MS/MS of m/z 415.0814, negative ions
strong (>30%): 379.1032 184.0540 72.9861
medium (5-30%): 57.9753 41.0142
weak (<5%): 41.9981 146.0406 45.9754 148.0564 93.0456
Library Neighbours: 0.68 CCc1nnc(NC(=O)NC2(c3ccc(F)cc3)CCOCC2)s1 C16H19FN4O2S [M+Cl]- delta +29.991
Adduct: [M+Cl]-
Formula: C17H18F2N4O2S
Precursor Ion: C17H18ClF2N4O2S-
Rdbe: 10
Smiles: O=C(Nc1nnc(C2CCOCC2)s1)NC1CC1c1c(F)cccc1F
Instrument: Orbitrap ID-X, MSn scans merged into one pseudo-MS2
Collision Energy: merged NCE 15/20/40/60
